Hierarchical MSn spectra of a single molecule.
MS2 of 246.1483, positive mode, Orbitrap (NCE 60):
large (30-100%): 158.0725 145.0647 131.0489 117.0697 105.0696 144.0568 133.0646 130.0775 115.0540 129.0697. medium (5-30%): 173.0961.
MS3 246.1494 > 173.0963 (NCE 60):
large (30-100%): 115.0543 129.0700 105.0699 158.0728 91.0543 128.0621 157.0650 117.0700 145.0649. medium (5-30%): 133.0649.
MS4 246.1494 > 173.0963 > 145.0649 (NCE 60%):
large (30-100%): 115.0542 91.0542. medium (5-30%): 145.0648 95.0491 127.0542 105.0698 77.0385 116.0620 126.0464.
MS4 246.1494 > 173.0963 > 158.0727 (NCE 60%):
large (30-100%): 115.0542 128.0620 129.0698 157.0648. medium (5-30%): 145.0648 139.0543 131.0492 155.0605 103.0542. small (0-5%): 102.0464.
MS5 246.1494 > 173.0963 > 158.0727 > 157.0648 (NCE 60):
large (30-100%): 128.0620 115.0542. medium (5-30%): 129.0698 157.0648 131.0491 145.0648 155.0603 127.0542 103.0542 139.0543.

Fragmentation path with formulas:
C15H20NO2+ -(C3H7NO)-> C12H13O+ -(C2H4)-> C10H9O+
C15H20NO2+ -(C3H7NO)-> C12H13O+ -(CH3)-> C11H10O+ -(H)-> C11H9O+
{"adduct": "[M+H]+", "formula": "C15H19NO2", "smiles": "CCC(=O)NCC1CC1c1cccc2c1CCO2", "name": "Tasimelteon"}
